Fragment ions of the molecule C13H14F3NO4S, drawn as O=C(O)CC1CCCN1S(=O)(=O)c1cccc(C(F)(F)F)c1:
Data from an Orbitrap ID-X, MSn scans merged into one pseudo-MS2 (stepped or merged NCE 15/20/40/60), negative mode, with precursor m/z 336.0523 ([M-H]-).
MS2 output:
|mass/charge|Abund|
|-----|-----|
|63.9623|16|
|64.9701|15|
|145.0270|46|
|160.0378|12|
|161.0218|3|
|208.9887|50|
|223.9997|10|
|228.1004|3|
|292.0620|100|
|336.0523|7|
